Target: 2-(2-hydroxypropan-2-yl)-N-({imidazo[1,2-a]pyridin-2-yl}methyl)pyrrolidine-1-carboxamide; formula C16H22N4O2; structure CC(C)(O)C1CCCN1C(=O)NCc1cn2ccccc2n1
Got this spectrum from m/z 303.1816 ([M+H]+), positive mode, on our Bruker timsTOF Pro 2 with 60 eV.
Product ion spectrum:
dominant | 131.061 [C8H7N2+], 105.045 [C6H5N2+]
intermediate | 112.113 [C7H14N+], 78.034 [C5H4N+], 96.081 [C6H10N+], 97.089 [C6H11N+], 84.081 [C5H10N+]
minor | 110.097 [C7H12N+], 82.066 [C5H8N+], 95.086 [C7H11+]
